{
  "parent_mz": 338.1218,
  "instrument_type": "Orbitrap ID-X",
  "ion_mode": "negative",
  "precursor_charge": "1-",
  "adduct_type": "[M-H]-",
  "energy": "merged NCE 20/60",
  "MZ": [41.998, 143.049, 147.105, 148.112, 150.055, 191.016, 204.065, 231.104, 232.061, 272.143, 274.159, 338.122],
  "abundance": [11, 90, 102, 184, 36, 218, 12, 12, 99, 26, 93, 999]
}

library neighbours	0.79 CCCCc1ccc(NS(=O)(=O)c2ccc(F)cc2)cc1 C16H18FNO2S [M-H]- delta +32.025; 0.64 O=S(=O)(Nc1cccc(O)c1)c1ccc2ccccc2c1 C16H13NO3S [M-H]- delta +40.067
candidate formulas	C20H21NO2S (-0.7 ppm), C11H21F4NO6 (-4.2 ppm), C15H16F3N5O (-4.8 ppm); 25 CHNOPSFCl formulas within 5 ppm
formula	C20H21NO2S
fragments	191.016 C10H7O2S-, 148.112 C10H14N-, 147.105 C10H13N-
rdbe	11
smiles	CCCCc1ccc(NS(=O)(=O)c2cccc3ccccc23)cc1
